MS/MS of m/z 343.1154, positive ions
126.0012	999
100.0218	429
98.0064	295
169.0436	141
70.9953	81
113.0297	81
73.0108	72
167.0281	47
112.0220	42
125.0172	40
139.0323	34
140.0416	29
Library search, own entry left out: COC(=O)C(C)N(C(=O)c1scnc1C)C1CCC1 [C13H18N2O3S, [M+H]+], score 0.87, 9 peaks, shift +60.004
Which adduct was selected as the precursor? [M+H]+
Formula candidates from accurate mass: C13H22ClF2N2O2P (+1.7 ppm), C15H22N2O3S2 (+2.7 ppm), C9H23N6O2PS2 (+5.8 ppm), C17H20F2O3S (-5.8 ppm), C12H15F5N4O2 (-9.9 ppm); 85 CHNOPSFCl formulas within 10 ppm
What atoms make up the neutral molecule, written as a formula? C15H22N2O3S2
Formula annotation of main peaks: 169.0436 C7H9N2OS+, 126.0012 C5H4NOS+, 100.0218 C4H6NS+, 98.0064 C4H4NS+, 70.9953 C3H3S+
Please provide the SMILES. Cc1ncsc1C(=O)N(C1CCCCC1)C1CCS(=O)(=O)C1
What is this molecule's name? N-cyclohexyl-N-(1,1-dioxo-1lambda6-thiolan-3-yl)-4-methyl-1,3-thiazole-5-carboxamide
MS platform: Bruker timsTOF Pro 2
Collision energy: 60 eV
CCS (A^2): 182.2
